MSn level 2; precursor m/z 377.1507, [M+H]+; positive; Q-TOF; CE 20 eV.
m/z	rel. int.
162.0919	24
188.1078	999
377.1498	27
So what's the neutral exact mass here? 376.1423
Proposed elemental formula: C22H20N2O4
Write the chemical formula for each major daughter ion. 188.1078 C12H14NO+
Compute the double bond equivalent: 14
Structure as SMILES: CC(NC(=O)c1cc(=O)c2ccccc2o1)c1ccc(N2CCCC2=O)cc1
